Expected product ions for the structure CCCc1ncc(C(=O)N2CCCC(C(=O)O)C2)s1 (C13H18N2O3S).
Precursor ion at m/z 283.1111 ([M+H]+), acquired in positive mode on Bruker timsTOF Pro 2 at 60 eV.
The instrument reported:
dominant [over 30%]: 84.081 [C5H10N+]	99.014 [C4H5NS+]	126.038 [C6H8NS+]	128.053 [C6H10NS+]
intermediate [5 to 30%]: 82.066 [C5H8N+]	83.991 [C3H2NS+]	86.006 [C3H4NS+]	87.027	96.998 [C4H3NS+]	98.006 [C4H4NS+]	106.066	108.046 [C6H6NO+]	112.022 [C5H6NS+]	126.001 [C5H4NOS+]	128.071 [C6H10NO2+]	134.061	154.069
minor [up to 5%]: 67.055 [C5H7+]	92.050 [C6H6N+]	124.994 [C5H3NOS+]
